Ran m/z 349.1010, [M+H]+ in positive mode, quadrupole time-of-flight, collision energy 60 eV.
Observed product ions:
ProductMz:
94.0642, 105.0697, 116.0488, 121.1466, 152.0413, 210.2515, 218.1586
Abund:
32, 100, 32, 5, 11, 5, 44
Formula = C17H17FN2O3S
Groups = amide, aniline nitrogen, sulfonamide, benzene ring, aryl fluoride
Name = N-[3-(1,1-dioxo-1lambda6,2-thiazolidin-2-yl)-4-methylphenyl]-2-fluorobenzamide
Smiles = c1cccc(F)c1C(=O)Nc1ccc(C)c(N2CCCS2(=O)=O)c1
